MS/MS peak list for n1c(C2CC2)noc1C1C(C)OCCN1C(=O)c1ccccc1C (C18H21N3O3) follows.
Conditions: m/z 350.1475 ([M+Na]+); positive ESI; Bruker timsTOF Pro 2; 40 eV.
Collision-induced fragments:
peakList = [(310.158, 58, "C18H20N3O2+"), (176.117, 77, "C8H15N3Na+"), (161.032, 10, "C6H6N2NaO2+"), (151.089, 65, "C8H11N2O+"), (147.092, 79, "C9H11N2+"), (122.094, 8), (121.077, 100, "C7H9N2+"), (119.049, 49, "C8H7O+")]
